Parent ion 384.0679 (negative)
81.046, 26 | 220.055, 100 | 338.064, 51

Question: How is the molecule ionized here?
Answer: [M+HCOO]-
Question: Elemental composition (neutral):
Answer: C14H17N3O3S2
Question: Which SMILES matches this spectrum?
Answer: Cc1c(C(=O)NCc2ccsc2)cnn1C1CCS(=O)(=O)C1
Question: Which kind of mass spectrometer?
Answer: Bruker timsTOF Pro 2
Question: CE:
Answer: 20/40/60 eV combined
Question: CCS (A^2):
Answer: 190.0
